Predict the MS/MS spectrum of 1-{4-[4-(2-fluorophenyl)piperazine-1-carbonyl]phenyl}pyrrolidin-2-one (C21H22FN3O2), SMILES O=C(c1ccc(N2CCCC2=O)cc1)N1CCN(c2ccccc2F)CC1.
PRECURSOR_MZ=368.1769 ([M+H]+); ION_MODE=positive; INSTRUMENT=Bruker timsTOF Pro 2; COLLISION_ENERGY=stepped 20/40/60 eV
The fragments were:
minor (below 5%): 368.1771 [C21H23FN3O2+]; 132.0449 [C8H6NO+]; 120.0448 [C7H6NO+]; 117.0599; 104.0497 [C7H6N+]
intermediate (5-30%): 160.0762 [C10H10NO+]
dominant (above 30% of base peak): 188.0714 [C11H10NO2+]
